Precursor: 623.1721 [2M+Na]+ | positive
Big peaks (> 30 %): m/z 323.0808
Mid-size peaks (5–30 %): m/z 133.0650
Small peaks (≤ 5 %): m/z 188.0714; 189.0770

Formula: C16H13FN2O3
Rdbe: 11
Smiles: COc1ccc(-c2cnc(Cn3cc(F)ccc3=O)o2)cc1
Instrument: Bruker timsTOF Pro 2
Collision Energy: 60 eV
Ccs: 251.0
